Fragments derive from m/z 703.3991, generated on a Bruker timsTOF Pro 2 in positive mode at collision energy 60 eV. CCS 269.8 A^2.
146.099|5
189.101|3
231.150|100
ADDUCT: [2M+H]+
NEUTRAL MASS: 351.1947
FORMULA: C21H25N3O2
GROUPS: amide; aniline nitrogen; benzene ring
NAME: 1-[(phenylcarbamoyl)methyl]-N-(propan-2-yl)-1,2,3,4-tetrahydroquinoline-5-carboxamide
SMILES: O=C(NC(C)C)c1cccc2c1CCCN2CC(=O)Nc1ccccc1
